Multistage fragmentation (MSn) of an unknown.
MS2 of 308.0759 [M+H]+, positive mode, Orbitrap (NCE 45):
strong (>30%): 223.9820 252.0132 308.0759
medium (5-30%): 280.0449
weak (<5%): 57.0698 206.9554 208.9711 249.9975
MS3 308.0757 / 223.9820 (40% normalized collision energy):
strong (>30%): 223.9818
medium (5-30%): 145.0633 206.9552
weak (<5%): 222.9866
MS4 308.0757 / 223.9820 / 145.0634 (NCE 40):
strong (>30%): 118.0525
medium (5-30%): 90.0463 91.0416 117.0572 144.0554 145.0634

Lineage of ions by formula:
C14H19BrN3+, minus C6H12 gives C8H7BrN3+
Formula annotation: C14H18BrN3
Resolved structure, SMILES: CCCCN(CC)c1ncnc2ccc(Br)cc12
